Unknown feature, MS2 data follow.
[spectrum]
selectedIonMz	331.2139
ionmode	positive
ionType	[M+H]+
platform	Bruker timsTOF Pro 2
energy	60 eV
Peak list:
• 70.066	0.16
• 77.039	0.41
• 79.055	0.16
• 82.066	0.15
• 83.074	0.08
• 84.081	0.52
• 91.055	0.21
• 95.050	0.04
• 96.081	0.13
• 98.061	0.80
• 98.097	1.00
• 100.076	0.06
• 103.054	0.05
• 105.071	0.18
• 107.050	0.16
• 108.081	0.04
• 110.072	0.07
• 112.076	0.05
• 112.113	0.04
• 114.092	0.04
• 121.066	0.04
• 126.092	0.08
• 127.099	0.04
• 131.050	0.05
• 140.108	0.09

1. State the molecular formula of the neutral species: C18H26N4O2
2. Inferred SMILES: C1(C)(C)CN(Cc2ncnn2CC)CC(COc2ccccc2)O1
3. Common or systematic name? 4-[(1-ethyl-1H-1,2,4-triazol-5-yl)methyl]-2,2-dimethyl-6-(phenoxymethyl)morpholine
